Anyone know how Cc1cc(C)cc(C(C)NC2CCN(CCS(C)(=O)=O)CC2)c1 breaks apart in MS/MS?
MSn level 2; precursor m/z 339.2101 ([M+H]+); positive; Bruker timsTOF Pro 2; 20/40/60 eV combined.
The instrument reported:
133.1016 (999, C10H13+), 207.1169 (234), 339.2111 (225, C18H31N2O2S+), 105.0703 (187, C8H9+), 131.0861 (102, C10H11+), 190.0903 (93, C8H16NO2S+), 91.0546 (78, C7H7+), 117.0702 (59, C9H9+), 115.0546 (51, C9H7+), 118.0778 (50, C9H10+), 136.0431 (42, C4H10NO2S+), 111.1043 (25, C7H13N+)
CCS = 181.0
